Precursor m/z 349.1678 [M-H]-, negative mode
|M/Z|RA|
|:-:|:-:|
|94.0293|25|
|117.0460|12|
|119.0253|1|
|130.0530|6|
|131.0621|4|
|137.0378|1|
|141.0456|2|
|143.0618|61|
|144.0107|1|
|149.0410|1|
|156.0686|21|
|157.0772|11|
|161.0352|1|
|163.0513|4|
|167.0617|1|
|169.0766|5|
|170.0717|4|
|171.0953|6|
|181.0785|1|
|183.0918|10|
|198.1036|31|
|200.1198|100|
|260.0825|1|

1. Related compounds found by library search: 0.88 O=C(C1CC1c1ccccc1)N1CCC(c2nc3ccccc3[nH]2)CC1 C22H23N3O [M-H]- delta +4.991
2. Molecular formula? C20H22N4O2
3. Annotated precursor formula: C20H21N4O2-
4. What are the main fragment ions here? 200.1198 C12H14N3-, 198.1036 C12H12N3-, 183.0918 C12H11N2-, 157.0772 C10H9N2-, 156.0686 C10H8N2-, 143.0618 C9H7N2-, 117.0460 C7H5N2-, 94.0293 C5H4NO-
5. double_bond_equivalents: 12
6. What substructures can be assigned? amide; benzene ring; pyridine; piperidine; imidazole
7. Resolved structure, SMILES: CCOc1ncccc1C(=O)N1CCC(c2nc3ccccc3[nH]2)CC1
8. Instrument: Bruker timsTOF Pro 2
9. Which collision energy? 60 eV
10. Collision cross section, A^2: 190.7
